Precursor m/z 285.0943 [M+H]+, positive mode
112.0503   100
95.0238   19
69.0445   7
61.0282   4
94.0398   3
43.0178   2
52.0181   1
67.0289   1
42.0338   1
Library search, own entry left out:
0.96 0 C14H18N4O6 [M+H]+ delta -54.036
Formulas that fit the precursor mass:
C9H12N6O5 (+0.4 ppm), C11H15F3O5 (-0.5 ppm), C14H14F2O4 (+3.5 ppm), C11H19Cl2FN2O (+4.1 ppm), C10H19ClFN2O2P (+4.8 ppm); 18 CHNOPSFCl formulas within 5 ppm
Molecular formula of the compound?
C9H12N6O5
What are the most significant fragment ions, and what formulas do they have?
112.0503 C4H6N3O+; 95.0238 C4H3N2O+; 94.0398 C4H4N3+; 69.0445 C3H5N2+; 61.0282 C2H5O2+
Top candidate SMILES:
Nc1ccn(C2OC(CO)(N=[N+]=[N-])C(O)C2O)c(=O)n1
So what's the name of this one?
4'-Azidocytidine
Instrument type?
Orbitrap ID-X
Collision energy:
60% (normalized)
